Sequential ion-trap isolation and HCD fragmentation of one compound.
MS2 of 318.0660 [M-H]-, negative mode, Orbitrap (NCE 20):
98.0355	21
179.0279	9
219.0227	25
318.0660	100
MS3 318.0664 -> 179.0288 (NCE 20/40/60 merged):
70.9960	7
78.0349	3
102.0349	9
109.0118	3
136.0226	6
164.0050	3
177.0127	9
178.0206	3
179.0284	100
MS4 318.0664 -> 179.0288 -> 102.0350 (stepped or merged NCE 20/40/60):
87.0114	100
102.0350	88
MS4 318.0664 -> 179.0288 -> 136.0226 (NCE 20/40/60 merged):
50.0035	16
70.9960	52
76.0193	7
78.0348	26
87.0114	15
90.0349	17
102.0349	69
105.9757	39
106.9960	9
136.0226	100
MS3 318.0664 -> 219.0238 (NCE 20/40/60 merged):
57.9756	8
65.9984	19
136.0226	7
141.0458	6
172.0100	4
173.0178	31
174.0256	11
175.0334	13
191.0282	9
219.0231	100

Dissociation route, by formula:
C13H12N5O3S- -(C5H5N3O2)-> C8H7N2OS- -(CHNO)-> C7H6NS-
C13H12N5O3S- -(C3H5N3O)-> C10H7N2O2S-
Formula	C13H13N5O3S
Smiles	Cc1noc(NC(=O)Cn2cnc3sc(C)c(C)c3c2=O)n1
Name	2-{5,6-dimethyl-4-oxo-3H,4H-thieno[2,3-d]pyrimidin-3-yl}-N-(3-methyl-1,2,4-oxadiazol-5-yl)acetamide
